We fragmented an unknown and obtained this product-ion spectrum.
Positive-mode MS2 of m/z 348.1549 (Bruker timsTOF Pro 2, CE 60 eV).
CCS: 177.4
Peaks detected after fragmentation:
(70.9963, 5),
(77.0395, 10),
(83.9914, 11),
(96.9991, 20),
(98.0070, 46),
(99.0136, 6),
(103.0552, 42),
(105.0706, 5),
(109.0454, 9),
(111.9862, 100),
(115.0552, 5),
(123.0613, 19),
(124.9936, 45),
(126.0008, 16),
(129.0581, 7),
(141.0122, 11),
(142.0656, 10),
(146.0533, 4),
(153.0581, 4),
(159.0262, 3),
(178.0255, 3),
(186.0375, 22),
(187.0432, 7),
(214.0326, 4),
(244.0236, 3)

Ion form [M+H]+; neutral M computed as 348.1549 - 1.0073 = 347.1476.
Formula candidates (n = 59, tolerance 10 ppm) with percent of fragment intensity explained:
C15H23F2N3O2S -0.8 ppm, 93%
C18H22FN3OS +2.5 ppm, 100%
C10H21N9O3S -3.4 ppm, 95%
C16H24F2NO3P +4.1 ppm, 93%
C15H20F3N3O3 +5.6 ppm, 94%
Looks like C18H22FN3OS is the answer: fragments fit, +2.5 ppm, RDBE 9.
My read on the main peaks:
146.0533 C10H7F+, loss of C8H16N3OS
142.0656 C10H8N+, loss of C8H15FN2OS
141.0122 C5H5N2OS+, loss of C13H18FN
124.9936 C5H3NOS+, loss of C13H20FN2
123.0613 C8H8F+, loss of C10H15N3OS
111.9862 C4H2NOS+, loss of C14H21FN2
109.0454 C7H6F+, loss of C11H17N3OS; fluorobenzyl
Identified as 2-(aminomethyl)-N-cyclopentyl-N-[2-(4-fluorophenyl)ethyl]-1,3-thiazole-4-carboxamide (C18H22FN3OS); SMILES: NCc1nc(C(=O)N(CCc2ccc(F)cc2)C2CCCC2)cs1
